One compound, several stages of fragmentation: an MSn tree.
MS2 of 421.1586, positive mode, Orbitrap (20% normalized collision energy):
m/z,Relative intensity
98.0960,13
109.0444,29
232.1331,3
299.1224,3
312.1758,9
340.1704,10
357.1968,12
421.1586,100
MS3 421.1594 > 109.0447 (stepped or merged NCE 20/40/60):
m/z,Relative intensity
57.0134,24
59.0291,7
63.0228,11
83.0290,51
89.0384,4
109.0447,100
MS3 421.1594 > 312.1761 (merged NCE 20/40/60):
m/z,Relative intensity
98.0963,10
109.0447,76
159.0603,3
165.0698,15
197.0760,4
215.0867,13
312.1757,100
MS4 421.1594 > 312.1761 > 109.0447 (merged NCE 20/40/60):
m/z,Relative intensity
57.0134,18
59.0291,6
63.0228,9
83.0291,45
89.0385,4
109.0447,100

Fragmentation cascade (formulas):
C21H26FN2O4S+ -(C14H20N2O4S)-> C7H6F+
Determine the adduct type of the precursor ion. [M+H]+
Formula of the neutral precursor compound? C21H25FN2O4S
Structural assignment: O=C(COc1ccccc1)N1CCC(CNS(=O)(=O)Cc2cccc(F)c2)CC1
